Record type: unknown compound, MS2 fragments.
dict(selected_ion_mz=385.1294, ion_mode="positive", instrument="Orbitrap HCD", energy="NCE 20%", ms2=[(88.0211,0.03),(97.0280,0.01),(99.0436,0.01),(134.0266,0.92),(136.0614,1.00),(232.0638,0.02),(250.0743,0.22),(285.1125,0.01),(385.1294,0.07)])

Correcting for [M+H]+, the parent compound comes out at 385.1294 - 1.0073 = 384.1221 Da.
With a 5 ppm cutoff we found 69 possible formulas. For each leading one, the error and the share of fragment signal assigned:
C12H14F2N10O3 +0.7 ppm, 99%
C14H20N6O5S +1.4 ppm, 100%
C11H21FN6O6S -1.6 ppm, 100%
C12H22F2N6O2S2 +2.0 ppm, 100%
Result: C14H20N6O5S (+1.4 ppm, RDBE 8). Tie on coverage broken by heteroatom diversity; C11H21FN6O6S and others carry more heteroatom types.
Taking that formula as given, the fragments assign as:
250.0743 C9H16NO5S+, loss of C5H5N5
136.0614 C5H6N5+, loss of C9H15NO5S; protonated adenine
134.0266 C4H8NO2S+, loss of C10H13N5O3
88.0211 C3H6NS+, loss of C11H15N5O5
Fragment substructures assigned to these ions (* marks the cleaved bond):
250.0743 *C1OC(CSCCC(N)C(=O)O)C(O)C1O
136.0614 *n1cnc2c(N)ncnc21
134.0266 *SCCC(N)C(=O)O
88.0211 *SCCC(*)N
Verdict: S-adenosylhomocysteine, formula C14H20N6O5S, SMILES Nc1ncnc2c1ncn2C1OC(CSCCC(N)C(=O)O)C(O)C1O.
NP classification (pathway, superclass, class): Carbohydrates > Nucleosides
Natural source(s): Homo sapiens, Arabidopsis thaliana
